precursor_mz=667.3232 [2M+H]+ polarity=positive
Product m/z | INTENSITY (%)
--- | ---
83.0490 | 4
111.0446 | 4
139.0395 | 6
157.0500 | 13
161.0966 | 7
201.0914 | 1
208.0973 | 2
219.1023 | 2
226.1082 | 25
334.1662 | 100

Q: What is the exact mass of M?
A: 333.1576
Q: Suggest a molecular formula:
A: C18H23NO5
Q: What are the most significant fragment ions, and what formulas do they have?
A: 334.1662 C18H24NO5+; 226.1082 C11H16NO4+; 157.0500 C7H9O4+
Q: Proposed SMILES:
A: C1(O)C=C(C(=O)N2CCCC2c2ccc(OC)cc2)CC(O)C1O
Q: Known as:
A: (1R,2S,3R)-5-[2-(4-methoxyphenyl)pyrrolidine-1-carbonyl]cyclohex-4-ene-1,2,3-triol
Q: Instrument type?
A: Bruker timsTOF Pro 2
Q: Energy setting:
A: 20/40/60 eV combined
Q: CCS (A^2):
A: 247.9
